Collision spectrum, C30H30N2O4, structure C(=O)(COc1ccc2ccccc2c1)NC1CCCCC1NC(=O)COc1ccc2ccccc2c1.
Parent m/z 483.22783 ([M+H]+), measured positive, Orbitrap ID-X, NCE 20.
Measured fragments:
pico 281.16494 intens. 100 "C18H21N2O+"; pico 483.22740 intens. 88 "C30H31N2O4+"; pico 282.14892 intens. 70 "C18H20NO2+"; pico 465.21689 intens. 11 "C30H29N2O3+"; pico 98.09613 intens. 10 "C6H12N+"; pico 311.17565 intens. 8 "C19H23N2O2+"; pico 202.08603 intens. 7 "C12H12NO2+"; pico 299.17593 intens. 6 "C18H23N2O2+"; pico 110.09617 intens. 3 "C7H12N+"
